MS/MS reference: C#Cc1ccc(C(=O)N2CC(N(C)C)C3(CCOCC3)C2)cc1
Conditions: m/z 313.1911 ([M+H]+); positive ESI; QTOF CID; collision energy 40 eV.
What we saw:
strong (>30%): 129.034
medium (5-30%): 101.039 268.133
weak (<5%): 75.024 215.119
